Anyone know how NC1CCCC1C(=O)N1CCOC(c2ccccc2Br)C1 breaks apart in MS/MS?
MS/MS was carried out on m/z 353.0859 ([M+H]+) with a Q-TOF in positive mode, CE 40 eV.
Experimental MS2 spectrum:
strong (>30%): 242.018 [C10H13BrNO+]
medium (5-30%): 130.066 [C9H8N+] 112.077 [C6H10NO+] 197.991 [C8H9BrN+] 224.008 [C10H11BrN+]
weak (<5%): 145.090 [C10H11N+] 84.082 [C5H10N+] 144.082 [C10H10N+] 196.983 [C8H8BrN+] 119.073 [C8H9N+] 182.980 [C8H8Br+] 163.101 [C10H13NO+] 118.078 [C9H10+] 118.065 [C8H8N+] 95.051 [C6H7O+]
